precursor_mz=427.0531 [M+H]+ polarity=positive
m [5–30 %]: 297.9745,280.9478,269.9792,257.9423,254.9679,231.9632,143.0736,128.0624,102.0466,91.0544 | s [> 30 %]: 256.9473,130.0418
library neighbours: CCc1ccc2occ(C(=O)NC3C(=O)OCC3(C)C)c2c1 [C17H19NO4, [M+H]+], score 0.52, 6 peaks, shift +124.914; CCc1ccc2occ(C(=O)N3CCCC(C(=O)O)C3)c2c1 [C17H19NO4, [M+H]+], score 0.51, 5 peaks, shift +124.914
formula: C17H19IN2O3
fragments: 297.9745 C11H9INO+, 280.9478 C11H6IO+, 269.9792 C10H9IN+, 231.9632 C7H7IN+, 91.0544 C7H7+
diagnostic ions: 91.0544 = benzyl/tropylium
smiles: CC1=C(C(=O)OC2CCCC2)C(c2cccc(I)c2)NC(=O)N1
instrument: Orbitrap ID-X
collision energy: 60% (normalized)
